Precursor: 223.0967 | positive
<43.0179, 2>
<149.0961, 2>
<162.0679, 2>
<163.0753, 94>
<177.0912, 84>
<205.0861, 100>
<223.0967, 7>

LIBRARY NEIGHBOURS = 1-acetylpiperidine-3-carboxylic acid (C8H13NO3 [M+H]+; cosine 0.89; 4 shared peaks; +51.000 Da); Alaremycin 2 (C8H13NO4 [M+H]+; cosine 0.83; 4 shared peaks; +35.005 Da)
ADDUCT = [M+H]+
FORMULA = C12H14O4
FRAGMENTS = 205.0861 C12H13O3+, 177.0912 C11H13O2+, 163.0753 C10H11O2+
CLASS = Azaphilones
SMILES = CC1=CC2=C(C)C(=O)C(C)(O)C(O)C2=CO1
INSTRUMENT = Orbitrap ID-X
COLLISION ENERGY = NCE 20%
